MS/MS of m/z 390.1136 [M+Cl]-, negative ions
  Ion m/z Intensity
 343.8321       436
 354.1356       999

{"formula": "C18H18FN5O2", "neutral_losses": "ClH (hydrogen chloride) to 354.1356", "class": "Phenylpropanoids and polyketides / Macrolactams", "groups": "lactam; benzene ring; pyrazole; pyrimidine; aryl fluoride", "name": "Repotrectinib", "smiles": "CC1CNC(=O)c2cnn3ccc(nc23)NC(C)c2cc(F)ccc2O1", "instrument": "Orbitrap ID-X", "collision_energy": "NCE 15%"}
